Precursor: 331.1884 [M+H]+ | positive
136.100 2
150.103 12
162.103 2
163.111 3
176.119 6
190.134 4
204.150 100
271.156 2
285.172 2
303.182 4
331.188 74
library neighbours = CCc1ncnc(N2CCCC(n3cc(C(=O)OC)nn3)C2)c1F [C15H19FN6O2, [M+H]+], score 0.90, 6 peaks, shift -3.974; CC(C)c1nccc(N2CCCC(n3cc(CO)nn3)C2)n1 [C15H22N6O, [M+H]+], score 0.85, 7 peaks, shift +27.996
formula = C16H22N6O2
precursor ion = C16H23N6O2+
fragments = 204.150 C12H18N3+; 190.134 C11H16N3+; 176.119 C10H14N3+; 150.103 C8H12N3+
name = methyl 1-[1-(2,5,6-trimethylpyrimidin-4-yl)piperidin-3-yl]-1H-1,2,3-triazole-4-carboxylate
smiles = c1(N2CCCC(n3cc(C(=O)OC)nn3)C2)nc(C)nc(C)c1C
instrument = Bruker timsTOF Pro 2
collision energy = 20 eV
ccs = 172.2
